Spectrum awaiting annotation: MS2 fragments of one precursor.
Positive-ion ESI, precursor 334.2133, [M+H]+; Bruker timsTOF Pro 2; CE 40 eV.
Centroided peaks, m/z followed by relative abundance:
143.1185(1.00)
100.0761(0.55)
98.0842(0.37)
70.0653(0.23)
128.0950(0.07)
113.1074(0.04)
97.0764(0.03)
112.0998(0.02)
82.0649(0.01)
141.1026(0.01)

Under [M+H]+, neutral M equals 334.2133 - 1.0073 = 333.2060 Da.
Within 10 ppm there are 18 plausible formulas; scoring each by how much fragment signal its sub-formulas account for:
C11H27N9OS +0.3 ppm, 99%
C15H28FN3O4 -1.1 ppm, 99%
C18H27N3O3 +2.3 ppm, 99%
Tied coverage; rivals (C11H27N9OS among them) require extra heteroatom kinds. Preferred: C18H27N3O3, +2.3 ppm, RDBE 7.
Given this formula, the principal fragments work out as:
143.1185 C7H15N2O+, loss of C11H13NO2
128.0950 C6H12N2O+, loss of C12H16NO2
113.1074 C6H13N2+, loss of C12H15NO3
100.0761 C5H10NO+, loss of C13H18N2O2
98.0842 C5H10N2+, loss of C13H18NO3
97.0764 C5H9N2+, loss of C13H19NO3
70.0653 C4H8N+, loss of C14H20N2O3
Parts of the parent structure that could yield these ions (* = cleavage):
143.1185 *CN1CCN(CCO)CC1
128.0950 *N1CCN(CCO)CC1
Identity: 2-[4-(2-hydroxyethyl)piperazin-1-yl]-1-(6-methoxy-1,2,3,4-tetrahydroquinolin-1-yl)ethan-1-one, C18H27N3O3, structure C(=O)(CN1CCN(CCO)CC1)N1CCCc2cc(OC)ccc21.
